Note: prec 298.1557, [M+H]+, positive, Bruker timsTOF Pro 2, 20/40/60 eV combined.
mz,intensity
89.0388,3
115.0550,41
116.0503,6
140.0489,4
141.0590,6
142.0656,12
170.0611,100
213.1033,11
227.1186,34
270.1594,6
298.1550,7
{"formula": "C17H19N3O2", "smiles": "CC1C(=O)N(C)CCN1C(=O)c1ccc(C2(C#N)CC2)cc1"}
